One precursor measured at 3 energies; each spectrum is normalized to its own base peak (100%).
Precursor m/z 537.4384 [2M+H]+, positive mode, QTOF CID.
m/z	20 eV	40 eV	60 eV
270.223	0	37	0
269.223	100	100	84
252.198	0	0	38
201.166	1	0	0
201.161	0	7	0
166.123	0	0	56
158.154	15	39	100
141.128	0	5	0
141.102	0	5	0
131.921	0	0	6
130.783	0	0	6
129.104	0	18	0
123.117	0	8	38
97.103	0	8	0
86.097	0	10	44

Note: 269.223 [C15H29N2O2+] is the top peak at low CE, replaced by 158.154 [C9H20NO+] once the energy is high.
Question: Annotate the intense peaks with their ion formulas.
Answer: 269.223 C15H29N2O2+, 252.198 C15H26NO2+, 166.123 C10H16NO+, 158.154 C9H20NO+, 129.104 C6H13N2O+, 123.117 C9H15+, 86.097 C5H12N+
Question: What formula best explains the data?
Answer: C15H28N2O2
Question: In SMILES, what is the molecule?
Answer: C1(C(C)(C)C)OCCC1CNC(=O)NCC1CC1C
